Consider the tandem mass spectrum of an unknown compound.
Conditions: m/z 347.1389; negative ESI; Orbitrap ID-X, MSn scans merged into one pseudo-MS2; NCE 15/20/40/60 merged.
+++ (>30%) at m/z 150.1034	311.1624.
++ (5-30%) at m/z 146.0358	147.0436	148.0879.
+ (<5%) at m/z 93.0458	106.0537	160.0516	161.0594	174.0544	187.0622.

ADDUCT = [M+Cl]-
FORMULA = C16H20N6O
SMILES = COc1ccc2[nH]c(CN3CCC(c4ncc[nH]4)CC3)nc2n1
